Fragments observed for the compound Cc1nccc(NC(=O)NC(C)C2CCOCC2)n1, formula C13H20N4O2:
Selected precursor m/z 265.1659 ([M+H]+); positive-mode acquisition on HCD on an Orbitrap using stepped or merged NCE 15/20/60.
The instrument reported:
42.0337 6
69.0444 25
93.0443 7
110.0709 100
130.1223 3
136.0502 3
265.1659 8
